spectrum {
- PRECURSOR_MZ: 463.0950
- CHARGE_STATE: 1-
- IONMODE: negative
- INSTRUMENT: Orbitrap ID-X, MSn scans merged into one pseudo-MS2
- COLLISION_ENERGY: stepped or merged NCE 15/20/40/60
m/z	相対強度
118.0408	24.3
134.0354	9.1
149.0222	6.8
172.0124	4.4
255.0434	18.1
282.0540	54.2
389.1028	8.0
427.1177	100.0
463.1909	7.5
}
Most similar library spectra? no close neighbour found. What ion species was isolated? [M-H]-. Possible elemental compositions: C22H18Cl2N8 (-1.9 ppm), C15H14ClF5N10 (+2.4 ppm), C27H25ClOS2 (-2.7 ppm), C22H14F2N6O4 (-4.7 ppm); 208 CHNOPSFCl formulas within 5 ppm. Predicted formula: C22H18Cl2N8. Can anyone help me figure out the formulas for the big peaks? 427.1177 C22H16ClN8-, 255.0434 C13H8ClN4-, 118.0408 C6H4N3-. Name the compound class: Diazines / Pyrimidines and pyrimidine derivatives. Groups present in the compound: nitrile, benzene ring, pyridine, imidazole, pyrimidine, aryl chloride. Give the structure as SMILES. c1(Cl)ccc(-c2nc(NCCNc3ccc(C#N)cn3)ncc2-c2ncc(C)[nH]2)c(Cl)c1.
